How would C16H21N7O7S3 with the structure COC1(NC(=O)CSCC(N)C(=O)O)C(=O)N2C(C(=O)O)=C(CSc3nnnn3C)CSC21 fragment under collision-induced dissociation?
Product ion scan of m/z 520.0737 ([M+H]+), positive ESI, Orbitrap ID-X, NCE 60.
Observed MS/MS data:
Intense, > 30 %: 115.032 161.038
Moderate, 5–30 %: 138.079 171.059 168.989 137.071 112.021 74.006 122.047 139.033 114.037 112.039 123.055 104.016 88.021
Faint, ≤ 5 %: 110.060 142.032 168.012 144.012 60.044
